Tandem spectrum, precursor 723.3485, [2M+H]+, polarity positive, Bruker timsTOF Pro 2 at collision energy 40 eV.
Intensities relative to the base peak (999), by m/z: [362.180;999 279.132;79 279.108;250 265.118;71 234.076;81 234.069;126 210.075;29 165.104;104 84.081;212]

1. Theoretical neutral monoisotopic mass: 361.1714
2. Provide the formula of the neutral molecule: C18H21F2N5O
3. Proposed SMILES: O=C(c1cn(C2CCNCC2)nn1)N(Cc1ccc(F)cc1F)C1CC1
